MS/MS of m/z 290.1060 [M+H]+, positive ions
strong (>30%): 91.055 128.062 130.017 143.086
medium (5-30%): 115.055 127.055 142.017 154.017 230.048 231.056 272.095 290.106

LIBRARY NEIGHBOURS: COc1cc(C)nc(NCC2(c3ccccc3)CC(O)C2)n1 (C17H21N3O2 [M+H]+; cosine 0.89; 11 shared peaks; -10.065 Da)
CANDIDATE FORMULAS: C15H16ClN3O (+1.8 ppm), C7H20ClN5O3S (+4.1 ppm), C8H18F2N3O4P (-5.5 ppm); 37 CHNOPSFCl formulas within 10 ppm
FORMULA: C15H16ClN3O
SMILES: C1C(O)CC1(CNc1ncc(Cl)cn1)c1ccccc1
INSTRUMENT: Bruker timsTOF Pro 2
COLLISION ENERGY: 20/40/60 eV combined
CCS: 165.0
